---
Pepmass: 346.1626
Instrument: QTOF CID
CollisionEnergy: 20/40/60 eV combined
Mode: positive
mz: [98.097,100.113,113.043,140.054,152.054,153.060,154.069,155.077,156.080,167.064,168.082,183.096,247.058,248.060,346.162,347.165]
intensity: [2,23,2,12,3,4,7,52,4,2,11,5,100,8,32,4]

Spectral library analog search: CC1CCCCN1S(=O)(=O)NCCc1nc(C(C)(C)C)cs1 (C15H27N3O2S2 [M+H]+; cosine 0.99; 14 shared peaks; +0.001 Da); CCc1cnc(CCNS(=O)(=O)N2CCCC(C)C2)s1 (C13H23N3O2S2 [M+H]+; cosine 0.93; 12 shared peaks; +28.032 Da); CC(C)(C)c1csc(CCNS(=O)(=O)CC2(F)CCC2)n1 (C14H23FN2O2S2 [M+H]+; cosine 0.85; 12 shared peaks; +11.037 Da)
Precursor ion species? [M+H]+
Which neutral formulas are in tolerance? C13H28ClNO7 (-0.3 ppm), C15H27N3O2S2 (+2.5 ppm), C16H24FNO6 (-10.0 ppm); 52 CHNOPSFCl formulas within 10 ppm
What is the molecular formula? C15H27N3O2S2
Tentative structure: CC1CCCN(S(=O)(=O)NCCc2nc(C(C)(C)C)cs2)C1
